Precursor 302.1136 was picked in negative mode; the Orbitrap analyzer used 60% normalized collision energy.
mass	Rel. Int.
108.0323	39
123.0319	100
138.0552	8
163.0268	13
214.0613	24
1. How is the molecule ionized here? [M-H]-
2. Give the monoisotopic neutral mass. 303.1219
3. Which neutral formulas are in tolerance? C11H21F3NO3P (-0.8 ppm), C10H17F4N3O3 (+0.9 ppm), C15H17N3O4 (-3.4 ppm), C7H19ClFN7O3 (-4.3 ppm), C8H22N3O7P (+4.4 ppm); 16 CHNOPSFCl formulas within 5 ppm
4. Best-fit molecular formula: C15H17N3O4
5. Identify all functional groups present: amide; methoxy; pyridine
6. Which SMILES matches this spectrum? COc1ccc(NC(=O)Cn2cc(OC)c(=O)cc2C)cn1
